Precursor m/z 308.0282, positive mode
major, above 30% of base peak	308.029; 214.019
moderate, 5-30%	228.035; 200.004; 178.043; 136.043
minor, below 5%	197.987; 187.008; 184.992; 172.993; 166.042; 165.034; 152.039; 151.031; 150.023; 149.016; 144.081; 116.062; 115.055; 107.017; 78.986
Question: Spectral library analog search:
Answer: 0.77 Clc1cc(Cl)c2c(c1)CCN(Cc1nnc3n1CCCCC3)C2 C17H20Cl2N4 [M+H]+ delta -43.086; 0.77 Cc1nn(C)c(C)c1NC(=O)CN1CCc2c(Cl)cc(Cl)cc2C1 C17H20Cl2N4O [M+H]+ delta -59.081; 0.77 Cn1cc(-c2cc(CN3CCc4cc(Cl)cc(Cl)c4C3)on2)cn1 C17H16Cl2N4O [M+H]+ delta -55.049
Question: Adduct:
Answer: [M+H]+
Question: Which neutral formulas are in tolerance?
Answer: C8H16ClFNO4PS (-0.3 ppm), C12H15Cl2NO2S (+2.8 ppm), C11H4ClF2N7 (+8.0 ppm); 70 CHNOPSFCl formulas within 10 ppm
Question: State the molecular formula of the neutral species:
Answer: C12H15Cl2NO2S
Question: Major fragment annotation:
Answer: 228.035 C11H12Cl2N+; 214.019 C10H10Cl2N+; 200.004 C9H8Cl2N+; 178.043 C10H9ClN+; 172.993 C8H7Cl2+; 150.023 C9H7Cl+; 136.043 C4H10NO2S+; 115.055 C9H7+
Question: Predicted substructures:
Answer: sulfone; tertiary amine; benzene ring; aryl chloride
Question: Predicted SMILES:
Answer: CS(=O)(=O)CCN1CCc2cc(Cl)cc(Cl)c2C1
Question: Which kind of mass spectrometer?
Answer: Bruker timsTOF Pro 2
Question: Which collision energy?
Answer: stepped 20/40/60 eV
Question: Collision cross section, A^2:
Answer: 166.5
